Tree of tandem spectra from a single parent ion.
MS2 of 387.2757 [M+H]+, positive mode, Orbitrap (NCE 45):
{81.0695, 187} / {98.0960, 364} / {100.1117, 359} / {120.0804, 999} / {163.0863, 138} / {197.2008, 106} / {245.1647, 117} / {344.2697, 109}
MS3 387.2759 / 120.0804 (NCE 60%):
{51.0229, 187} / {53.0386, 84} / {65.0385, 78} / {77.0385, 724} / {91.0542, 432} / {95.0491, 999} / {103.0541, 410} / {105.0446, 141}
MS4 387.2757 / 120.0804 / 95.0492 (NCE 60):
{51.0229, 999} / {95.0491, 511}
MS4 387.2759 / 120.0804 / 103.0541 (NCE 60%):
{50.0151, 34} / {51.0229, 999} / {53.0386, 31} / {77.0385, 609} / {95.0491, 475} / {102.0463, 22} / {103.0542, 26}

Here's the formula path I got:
C22H35N4O2+, minus C14H25N3O2 gives C8H10N+, minus H3N gives C8H7+
{"formula": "C22H34N4O2", "smiles": "CC1CCN(C2CCC(NC(=O)C(Cc3ccccc3)NC(N)=O)CC2)CC1"}
